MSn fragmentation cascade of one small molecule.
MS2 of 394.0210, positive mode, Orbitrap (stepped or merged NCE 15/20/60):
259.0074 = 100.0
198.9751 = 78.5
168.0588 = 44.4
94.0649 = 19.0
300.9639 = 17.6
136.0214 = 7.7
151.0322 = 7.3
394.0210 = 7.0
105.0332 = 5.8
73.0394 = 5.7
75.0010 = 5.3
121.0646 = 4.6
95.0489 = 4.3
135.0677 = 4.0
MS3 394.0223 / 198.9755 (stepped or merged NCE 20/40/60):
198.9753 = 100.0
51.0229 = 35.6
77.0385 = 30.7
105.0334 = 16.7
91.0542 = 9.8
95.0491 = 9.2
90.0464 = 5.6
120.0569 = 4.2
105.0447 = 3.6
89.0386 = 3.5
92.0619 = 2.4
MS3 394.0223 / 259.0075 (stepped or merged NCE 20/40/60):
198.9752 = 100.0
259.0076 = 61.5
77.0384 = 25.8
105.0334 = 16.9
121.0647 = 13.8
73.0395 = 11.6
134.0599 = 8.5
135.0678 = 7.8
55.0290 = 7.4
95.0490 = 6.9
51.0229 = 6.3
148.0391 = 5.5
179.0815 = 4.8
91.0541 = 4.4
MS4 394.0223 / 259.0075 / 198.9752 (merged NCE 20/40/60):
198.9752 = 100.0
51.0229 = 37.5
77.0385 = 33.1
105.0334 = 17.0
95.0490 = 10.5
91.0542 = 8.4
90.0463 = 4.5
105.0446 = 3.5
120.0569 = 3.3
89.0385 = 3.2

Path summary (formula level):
C16H17BrN3O2S+, minus C8H9N3OS gives C8H8BrO+
C16H17BrN3O2S+, minus C7H5NS gives C9H12BrN2O2+, minus CH4N2O gives C8H8BrO+
Adduct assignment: [M+H]+
What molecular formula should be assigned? C16H16BrN3O2S
Tentative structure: COc1ccc(CC(=O)NNC(=S)Nc2ccccc2)cc1Br
